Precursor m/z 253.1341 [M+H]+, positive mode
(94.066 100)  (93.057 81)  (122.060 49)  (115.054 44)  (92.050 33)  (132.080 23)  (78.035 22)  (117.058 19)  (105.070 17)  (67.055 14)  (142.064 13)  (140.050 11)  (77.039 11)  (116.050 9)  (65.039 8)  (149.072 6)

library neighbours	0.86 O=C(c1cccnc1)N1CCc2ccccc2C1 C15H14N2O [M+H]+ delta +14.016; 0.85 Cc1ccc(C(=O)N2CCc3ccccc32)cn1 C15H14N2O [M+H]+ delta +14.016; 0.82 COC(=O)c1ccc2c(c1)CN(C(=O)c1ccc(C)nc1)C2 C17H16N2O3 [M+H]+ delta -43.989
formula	C16H16N2O
precursor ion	C16H17N2O+
fragments	132.080 C9H10N+; 122.060 C7H8NO+; 117.058 C8H7N+; 115.054 C9H7+; 94.066 C6H8N+; 93.057 C6H7N+; 92.050 C6H6N+; 78.035 C5H4N+
diagnostic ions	77.039 = phenyl
smiles	Cc1ccc(C(=O)N2CCc3ccccc3C2)cn1
name	2-(6-methylpyridine-3-carbonyl)-1,2,3,4-tetrahydroisoquinoline
instrument	Bruker timsTOF Pro 2
collision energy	60 eV
ccs	163.3
